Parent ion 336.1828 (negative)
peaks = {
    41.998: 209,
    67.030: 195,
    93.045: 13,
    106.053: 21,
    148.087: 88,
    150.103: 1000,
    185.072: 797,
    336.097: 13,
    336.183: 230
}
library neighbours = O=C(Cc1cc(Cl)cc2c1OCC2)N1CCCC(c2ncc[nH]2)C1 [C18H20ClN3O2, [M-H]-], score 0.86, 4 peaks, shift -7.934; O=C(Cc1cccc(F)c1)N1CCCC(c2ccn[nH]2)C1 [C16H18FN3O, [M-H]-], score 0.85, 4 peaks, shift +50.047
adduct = [M-H]-
formula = C19H23N5O
fragments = 185.072 C11H9N2O-, 150.103 C8H12N3-, 41.998 CNO-
diagnostic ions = 41.998 = cyanate
name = 2-(1H-imidazol-2-yl)-N-[2-(1H-indol-3-yl)ethyl]piperidine-1-carboxamide
smiles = O=C(NCCc1c[nH]c2ccccc12)N1CCCCC1c1ncc[nH]1
instrument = Orbitrap ID-X
collision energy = merged NCE 15/20/60
